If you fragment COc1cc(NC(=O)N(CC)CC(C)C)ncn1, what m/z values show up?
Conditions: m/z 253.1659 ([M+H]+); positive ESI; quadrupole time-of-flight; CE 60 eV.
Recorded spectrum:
(68.0145 8%) <C3H2NO+>;
(69.0097 6%);
(85.0406 9%) <C3H5N2O+>;
(85.0890 4%) <C5H11N+>;
(93.0094 3%) <C4HN2O+>;
(111.0198 100%);
(152.0466 6%) <C6H6N3O2+>
Collision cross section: 159.6
